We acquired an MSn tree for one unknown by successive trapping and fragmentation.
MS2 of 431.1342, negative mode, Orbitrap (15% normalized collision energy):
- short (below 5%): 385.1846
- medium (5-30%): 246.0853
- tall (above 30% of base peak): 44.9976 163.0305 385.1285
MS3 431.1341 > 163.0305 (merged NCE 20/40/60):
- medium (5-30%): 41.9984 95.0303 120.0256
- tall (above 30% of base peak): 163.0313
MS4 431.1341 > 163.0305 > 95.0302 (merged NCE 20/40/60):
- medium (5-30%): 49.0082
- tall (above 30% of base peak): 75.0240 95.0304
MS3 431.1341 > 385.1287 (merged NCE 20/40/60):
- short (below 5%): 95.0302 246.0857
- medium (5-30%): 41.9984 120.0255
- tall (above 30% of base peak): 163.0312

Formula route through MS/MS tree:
C18H19F4N4O4- -(CH2O2)-> C17H17F4N4O2-
Question: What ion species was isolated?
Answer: [M+HCOO]-
Question: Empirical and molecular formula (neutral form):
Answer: C17H18F4N4O2
Question: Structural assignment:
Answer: O=C(NCC(F)(F)F)C1CCN(Cc2noc(-c3ccc(F)cc3)n2)CC1
Question: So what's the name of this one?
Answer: 1-{[5-(4-fluorophenyl)-1,2,4-oxadiazol-3-yl]methyl}-N-(2,2,2-trifluoroethyl)piperidine-4-carboxamide
